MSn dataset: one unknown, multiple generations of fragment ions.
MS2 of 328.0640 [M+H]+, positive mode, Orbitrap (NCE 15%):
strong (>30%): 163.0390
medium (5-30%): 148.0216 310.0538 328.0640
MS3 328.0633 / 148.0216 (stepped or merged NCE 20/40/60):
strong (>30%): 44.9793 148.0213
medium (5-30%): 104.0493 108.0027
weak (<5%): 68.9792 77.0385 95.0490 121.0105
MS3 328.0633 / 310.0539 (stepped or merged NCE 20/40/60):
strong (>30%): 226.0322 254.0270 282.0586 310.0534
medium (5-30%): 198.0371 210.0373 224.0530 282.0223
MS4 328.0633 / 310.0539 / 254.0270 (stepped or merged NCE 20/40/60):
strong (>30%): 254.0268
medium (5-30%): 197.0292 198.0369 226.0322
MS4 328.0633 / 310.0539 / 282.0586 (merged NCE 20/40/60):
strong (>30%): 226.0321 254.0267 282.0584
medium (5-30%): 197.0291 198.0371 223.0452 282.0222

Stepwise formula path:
C17H14NO4S+, minus C9H8O4 gives C8H6NS+
C17H14NO4S+, minus H2O gives C17H12NO3S+, minus C3H4O gives C14H8NO2S+
C17H14NO4S+, minus H2O gives C17H12NO3S+, minus CO gives C16H12NO2S+
Predicted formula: C17H13NO4S. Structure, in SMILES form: O=C(OCc1nc2ccccc2s1)c1ccc2c(c1)OCCO2.
